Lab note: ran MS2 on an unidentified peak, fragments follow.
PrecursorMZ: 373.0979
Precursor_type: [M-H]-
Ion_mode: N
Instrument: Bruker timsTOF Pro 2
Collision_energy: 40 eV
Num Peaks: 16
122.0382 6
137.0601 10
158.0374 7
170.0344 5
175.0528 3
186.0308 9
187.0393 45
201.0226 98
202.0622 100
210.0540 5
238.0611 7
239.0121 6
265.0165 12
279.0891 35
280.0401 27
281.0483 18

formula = C17H18N4O4S
smiles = COc1ccc(S(=O)(=O)Nc2ccn(Cc3ccccn3)n2)cc1OC
